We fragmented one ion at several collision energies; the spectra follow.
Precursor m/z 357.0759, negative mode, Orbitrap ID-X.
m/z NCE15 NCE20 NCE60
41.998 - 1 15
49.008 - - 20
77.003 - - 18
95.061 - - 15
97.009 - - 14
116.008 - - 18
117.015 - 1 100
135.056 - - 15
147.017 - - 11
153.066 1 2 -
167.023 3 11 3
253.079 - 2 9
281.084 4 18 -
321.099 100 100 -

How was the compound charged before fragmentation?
[M+Cl]-
Which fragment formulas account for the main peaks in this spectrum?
321.099 C12H13F4N4O2-, 281.084 C12H11F2N4O2-, 167.023 C5H3F4N2-, 147.017 C5H2F3N2-, 135.056 C7H7N2O-, 95.061 C5H7N2-, 41.998 CNO-
Which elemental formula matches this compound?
C12H14F4N4O2
Write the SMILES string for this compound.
Cc1cc(C)n(CC(=O)N2N=C(C(F)F)CC2(O)C(F)F)n1
Name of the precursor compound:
3,5-bis(difluoromethyl)-1-[(3,5-dimethyl-1H-pyrazol-1-yl)acetyl]-4,5-dihydro-1H-pyrazol-5-ol
